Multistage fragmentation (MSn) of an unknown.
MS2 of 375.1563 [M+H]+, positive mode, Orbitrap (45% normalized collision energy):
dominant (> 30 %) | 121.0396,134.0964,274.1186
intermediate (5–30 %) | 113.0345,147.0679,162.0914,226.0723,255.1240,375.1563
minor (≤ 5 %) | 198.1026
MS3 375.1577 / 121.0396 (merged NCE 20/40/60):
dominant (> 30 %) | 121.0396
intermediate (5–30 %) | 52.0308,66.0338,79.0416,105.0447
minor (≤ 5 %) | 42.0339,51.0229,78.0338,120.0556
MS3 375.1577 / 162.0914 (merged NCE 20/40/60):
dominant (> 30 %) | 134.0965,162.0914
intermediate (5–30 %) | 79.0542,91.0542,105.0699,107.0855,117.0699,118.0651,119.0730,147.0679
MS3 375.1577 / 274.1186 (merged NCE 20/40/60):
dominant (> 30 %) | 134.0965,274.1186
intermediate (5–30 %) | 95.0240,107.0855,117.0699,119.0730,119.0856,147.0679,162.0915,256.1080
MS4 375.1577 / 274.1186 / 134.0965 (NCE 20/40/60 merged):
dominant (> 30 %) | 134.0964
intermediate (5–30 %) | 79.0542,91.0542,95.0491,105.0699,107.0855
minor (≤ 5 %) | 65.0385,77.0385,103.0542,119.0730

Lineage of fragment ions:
C20H19N6O2+, minus C10H7N5O gives C10H12NO+
{"formula": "C20H18N6O2", "smiles": "Cc1ccc(C)c(NC(=O)Cn2cnc(-c3noc(-c4ccncc4)n3)c2)c1"}
